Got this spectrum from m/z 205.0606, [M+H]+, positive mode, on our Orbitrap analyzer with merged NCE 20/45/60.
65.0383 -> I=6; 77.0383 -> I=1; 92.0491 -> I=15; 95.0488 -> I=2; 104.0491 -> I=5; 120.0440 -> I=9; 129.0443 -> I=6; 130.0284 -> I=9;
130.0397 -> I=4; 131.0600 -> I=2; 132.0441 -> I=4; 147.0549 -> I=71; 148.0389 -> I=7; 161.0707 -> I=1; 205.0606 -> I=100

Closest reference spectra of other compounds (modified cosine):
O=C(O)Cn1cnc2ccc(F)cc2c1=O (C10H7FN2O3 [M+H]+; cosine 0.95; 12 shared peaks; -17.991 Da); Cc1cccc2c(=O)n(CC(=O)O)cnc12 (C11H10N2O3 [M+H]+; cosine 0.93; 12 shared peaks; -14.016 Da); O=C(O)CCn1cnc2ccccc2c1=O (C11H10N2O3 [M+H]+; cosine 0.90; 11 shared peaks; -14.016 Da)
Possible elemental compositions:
C8H10F2N2S (+0.2 ppm), C10H8N2O3 (-0.8 ppm), C7H12ClF3O (+2.2 ppm), C6H12F3O2P (+3.1 ppm), C5H9ClN6O (+3.4 ppm)
What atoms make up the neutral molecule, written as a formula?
C10H8N2O3
Which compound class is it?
Diazanaphthalenes
Write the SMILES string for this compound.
O=C(O)Cn1cnc2ccccc2c1=O
